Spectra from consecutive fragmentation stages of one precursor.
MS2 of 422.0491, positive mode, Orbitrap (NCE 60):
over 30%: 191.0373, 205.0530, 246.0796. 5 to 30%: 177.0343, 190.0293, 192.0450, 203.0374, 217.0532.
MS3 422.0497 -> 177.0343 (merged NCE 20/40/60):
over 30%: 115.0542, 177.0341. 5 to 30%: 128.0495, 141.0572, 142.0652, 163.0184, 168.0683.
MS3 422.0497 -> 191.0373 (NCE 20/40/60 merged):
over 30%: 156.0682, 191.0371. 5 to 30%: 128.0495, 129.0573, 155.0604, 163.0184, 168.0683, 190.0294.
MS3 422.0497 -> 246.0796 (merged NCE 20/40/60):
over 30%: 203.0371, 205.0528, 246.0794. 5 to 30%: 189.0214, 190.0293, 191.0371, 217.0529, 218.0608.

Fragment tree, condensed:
C19H18Cl2N3O2S+ -(C9H10ClNO2S)-> C10H8ClN2+
C19H18Cl2N3O2S+ -(C6H5ClO2S)-> C13H13ClN3+
ADDUCT	[M+H]+
FORMULA	C19H17Cl2N3O2S
CLASS	Organoheterocyclic compounds > Diazinanes > Piperazines
SMILES	O=S(=O)(c1ccc(Cl)cc1)N1CCN(c2ccnc3cc(Cl)ccc23)CC1
